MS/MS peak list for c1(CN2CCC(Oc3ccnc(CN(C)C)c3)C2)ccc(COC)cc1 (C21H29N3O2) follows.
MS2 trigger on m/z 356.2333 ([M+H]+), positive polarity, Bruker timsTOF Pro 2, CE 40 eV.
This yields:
strong (>30%): 135.081
medium (5-30%): 105.071 91.055 103.054
weak (<5%): 120.058 204.140 153.103 119.049 107.086
Ion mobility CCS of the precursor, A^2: 181.9
